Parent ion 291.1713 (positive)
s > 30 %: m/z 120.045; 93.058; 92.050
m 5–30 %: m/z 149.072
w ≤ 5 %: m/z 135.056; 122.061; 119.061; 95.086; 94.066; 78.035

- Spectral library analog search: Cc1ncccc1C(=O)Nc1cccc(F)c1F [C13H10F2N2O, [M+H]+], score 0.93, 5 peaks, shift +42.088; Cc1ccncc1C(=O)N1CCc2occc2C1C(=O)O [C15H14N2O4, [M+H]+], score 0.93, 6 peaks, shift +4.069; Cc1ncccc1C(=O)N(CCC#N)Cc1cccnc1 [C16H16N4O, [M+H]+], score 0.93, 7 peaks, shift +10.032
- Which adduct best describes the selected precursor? [M+H]+
- Formula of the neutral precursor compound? C16H22N2O3
- Write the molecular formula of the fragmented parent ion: C16H23N2O3+
- Main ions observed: 120.045 C7H6NO+; 93.058 C6H7N+; 92.050 C6H6N+
- Calculate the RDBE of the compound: 7
- Assigned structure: COC(=O)C1(CNC(=O)c2cccnc2C)CCCCC1
- Instrument: Bruker timsTOF Pro 2
- Which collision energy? 60 eV
